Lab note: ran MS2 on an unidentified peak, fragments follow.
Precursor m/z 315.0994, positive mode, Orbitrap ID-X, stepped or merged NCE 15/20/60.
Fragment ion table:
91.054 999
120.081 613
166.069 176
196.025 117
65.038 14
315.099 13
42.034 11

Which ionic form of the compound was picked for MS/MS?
[M+H]+
Give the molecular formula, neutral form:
C17H18N2S2
What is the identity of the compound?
Sulbentine
Assigned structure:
S=C1SCN(Cc2ccccc2)CN1Cc1ccccc1
